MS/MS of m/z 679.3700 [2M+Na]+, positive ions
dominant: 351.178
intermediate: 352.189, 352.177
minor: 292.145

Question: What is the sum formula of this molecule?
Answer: C18H24N4O2
Question: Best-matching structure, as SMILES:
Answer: CC(=O)NC(CC(=O)Nc1ccnn1CC(C)C)c1ccccc1
Question: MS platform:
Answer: Bruker timsTOF Pro 2
Question: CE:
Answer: 60 eV
Question: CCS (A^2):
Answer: 268.4
